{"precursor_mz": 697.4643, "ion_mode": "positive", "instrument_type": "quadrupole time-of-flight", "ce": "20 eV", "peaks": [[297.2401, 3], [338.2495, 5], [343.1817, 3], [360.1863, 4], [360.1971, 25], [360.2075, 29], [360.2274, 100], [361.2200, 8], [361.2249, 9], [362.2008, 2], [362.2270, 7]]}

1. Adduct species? [2M+Na]+
2. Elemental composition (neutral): C18H31N3O3
3. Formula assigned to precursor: C36H62N6NaO6+
